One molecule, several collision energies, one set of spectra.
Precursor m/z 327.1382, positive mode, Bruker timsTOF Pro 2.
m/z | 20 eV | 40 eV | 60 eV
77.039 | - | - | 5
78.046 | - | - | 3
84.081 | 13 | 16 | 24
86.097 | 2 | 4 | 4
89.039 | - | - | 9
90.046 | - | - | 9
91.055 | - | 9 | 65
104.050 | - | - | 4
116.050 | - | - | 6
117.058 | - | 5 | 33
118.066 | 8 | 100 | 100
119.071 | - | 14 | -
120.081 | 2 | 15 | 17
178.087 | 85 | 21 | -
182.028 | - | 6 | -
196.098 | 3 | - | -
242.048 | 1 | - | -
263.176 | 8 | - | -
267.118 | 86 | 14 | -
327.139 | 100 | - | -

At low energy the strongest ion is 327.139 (C15H23N2O4S+), but at high energy 118.066 (C8H8N+) outgrows it.
Precursor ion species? [M+H]+
Which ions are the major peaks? 267.118 C13H19N2O2S+, 178.087 C10H12NO2+, 120.081 C8H10N+, 118.066 C8H8N+, 117.058 C8H7N+, 91.055 C7H7+, 84.081 C5H10N+
Which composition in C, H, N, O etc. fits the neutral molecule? C15H22N2O4S
Annotated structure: COC(=O)CNc1ccc(C)c(S(=O)(=O)N2CCCCC2)c1
